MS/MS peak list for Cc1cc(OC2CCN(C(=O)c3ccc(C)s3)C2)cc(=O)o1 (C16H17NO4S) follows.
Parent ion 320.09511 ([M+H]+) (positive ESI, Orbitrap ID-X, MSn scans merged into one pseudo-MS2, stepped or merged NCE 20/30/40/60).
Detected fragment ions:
   ProductMz           RA   annotation
--------------------------------------
   125.00530          100      C6H5OS+
    53.03849           55        C4H5+
   194.06335           25   C10H12NOS+
    97.01049           14       C5H5S+
    44.97931           11
   127.03870            7      C6H7O3+
    96.04414            4      C5H6NO+
   320.09564            3  C16H18NO4S+
